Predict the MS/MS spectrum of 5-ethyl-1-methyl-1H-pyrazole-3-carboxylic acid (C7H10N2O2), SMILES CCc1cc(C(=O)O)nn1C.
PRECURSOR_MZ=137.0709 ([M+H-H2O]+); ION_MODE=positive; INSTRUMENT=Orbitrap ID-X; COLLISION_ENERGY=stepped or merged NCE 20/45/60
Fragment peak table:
High, above 30% of base peak: [137.0709 [C7H9N2O+]]
Mid, 5-30%: [42.0337; 54.0336; 66.0209 [C3H2N2+]; 68.0491; 81.0444 [C4H5N2+]; 94.0522 [C5H6N2+]]
Low, below 5%: [41.0384; 53.0258; 53.0383; 56.0492; 67.0413; 86.0032; 93.0444 [C5H5N2+]; 93.0696; 122.0471 [C6H6N2O+]]
